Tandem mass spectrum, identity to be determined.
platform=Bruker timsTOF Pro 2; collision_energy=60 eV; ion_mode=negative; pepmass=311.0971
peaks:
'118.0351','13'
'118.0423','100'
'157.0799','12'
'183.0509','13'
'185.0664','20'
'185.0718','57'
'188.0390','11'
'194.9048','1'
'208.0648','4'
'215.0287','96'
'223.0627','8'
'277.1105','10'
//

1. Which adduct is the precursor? [M-H]-
2. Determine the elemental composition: C16H16N4OS
3. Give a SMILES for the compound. Cc1c(-c2ccccc2)[nH]c(SCc2nccn2C)nc1=O
